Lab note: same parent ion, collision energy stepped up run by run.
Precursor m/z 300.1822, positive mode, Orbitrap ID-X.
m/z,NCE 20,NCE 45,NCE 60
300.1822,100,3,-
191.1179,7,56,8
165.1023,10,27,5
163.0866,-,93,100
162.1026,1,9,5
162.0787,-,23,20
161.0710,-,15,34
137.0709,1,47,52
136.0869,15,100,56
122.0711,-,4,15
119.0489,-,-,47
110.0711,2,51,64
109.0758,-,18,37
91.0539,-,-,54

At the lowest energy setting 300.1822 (C16H22N5O+) is the base peak; at the highest, 163.0866 (C9H11N2O+) is.
{"adduct": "[M+H]+", "fragments": "191.1179 C11H15N2O+; 165.1023 C9H13N2O+; 163.0866 C9H11N2O+; 162.0787 C9H10N2O+; 161.0710 C9H9N2O+; 137.0709 C7H9N2O+; 136.0869 C7H10N3+; 122.0711 C6H8N3+", "formula": "C16H21N5O", "smiles": "Cc1cc(N2CCN(c3ncccc3OCC)CC2)ncn1"}
